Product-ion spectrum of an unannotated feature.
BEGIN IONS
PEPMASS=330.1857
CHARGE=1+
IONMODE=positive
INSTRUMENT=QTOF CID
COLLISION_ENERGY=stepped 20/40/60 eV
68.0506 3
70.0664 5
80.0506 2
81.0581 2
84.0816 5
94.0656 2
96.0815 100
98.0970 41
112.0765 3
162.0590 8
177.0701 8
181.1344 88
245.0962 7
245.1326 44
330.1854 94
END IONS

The [M+H]+ assignment implies a neutral mass of 330.1857 - 1.0073 = 329.1784 Da.
Mass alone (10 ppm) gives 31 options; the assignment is C15H27N3O3S, error +3.4 ppm, RDBE 4.
Candidate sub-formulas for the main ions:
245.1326 C11H21N2O2S+, loss of C4H7NO
245.0962 C10H17N2O3S+, loss of C5H11N
181.1344 C10H17N2O+, loss of C5H11NO2S
162.0590 C6H12NO2S+, loss of C9H16N2O
98.0970 C6H12N+, loss of C9H16N2O3S
96.0815 C6H10N+, loss of C9H18N2O3S
84.0816 C5H10N+, loss of C10H18N2O3S; tetrahydropyridinium (piperidine type)
70.0664 C4H8N+, loss of C11H20N2O3S
Fragment-to-structure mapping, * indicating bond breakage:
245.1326 *CN1CCCC(S(=O)(=O)NC2CCCC2)C1
245.0962 *S(=O)(=O)C1CCCN(CC(=O)NC2CC2)C1
181.1344 *C1CCCN(CC(=O)NC2CC2)C1
98.0970 *CN1CCCC(*)C1
With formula C15H27N3O3S, the structure that explains the spectrum is O=C(CN1CCCC(S(=O)(=O)NC2CCCC2)C1)NC1CC1.
